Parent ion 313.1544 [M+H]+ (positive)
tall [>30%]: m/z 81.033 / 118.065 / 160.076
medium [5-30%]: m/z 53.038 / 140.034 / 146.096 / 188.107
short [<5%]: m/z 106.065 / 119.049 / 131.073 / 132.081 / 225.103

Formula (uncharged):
C18H20N2O3
Substructure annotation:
amide, benzene ring, furan
Q: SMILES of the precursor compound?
CC(=O)Nc1ccc(C2(C(=O)NCc3ccco3)CCC2)cc1
Give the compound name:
1-(4-ACETAMIDOPHENYL)-N-[(FURAN-2-YL)METHYL]CYCLOBUTANE-1-CARBOXAMIDE
MS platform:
Orbitrap ID-X
CE:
NCE 60%
